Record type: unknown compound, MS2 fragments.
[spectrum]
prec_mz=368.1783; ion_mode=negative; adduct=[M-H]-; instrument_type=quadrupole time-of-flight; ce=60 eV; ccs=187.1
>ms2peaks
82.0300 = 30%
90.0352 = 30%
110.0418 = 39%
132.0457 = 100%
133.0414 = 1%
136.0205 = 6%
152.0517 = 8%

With [M-H]- as the ion type, we get M = 368.1783 + 1.0073 = 369.1856.
Taking C21H24FN3O2 from the 51 candidates at 10 ppm (+0.9 ppm error, RDBE 11).
Annotated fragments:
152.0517 C8H7FNO-, loss of C13H16N2O
136.0205 C7H3FNO-, loss of C14H20N2O
132.0457 C8H6NO-, loss of C13H17FN2O
110.0418 C6H5FN-, loss of C15H18N2O2
90.0352 C6H4N-, loss of C15H19FN2O2
Fragment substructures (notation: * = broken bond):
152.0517 *c1cc(NC(C)=O)ccc1F
132.0457 *c1ccc(NC(C)=O)cc1*
110.0418 *Nc1ccc(F)c(*)c1
90.0352 *Nc1ccccc1*
Record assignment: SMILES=CC(=O)Nc1ccc(F)c(C(=O)Nc2ccccc2N2CCCCCC2)c1; formula=C21H24FN3O2
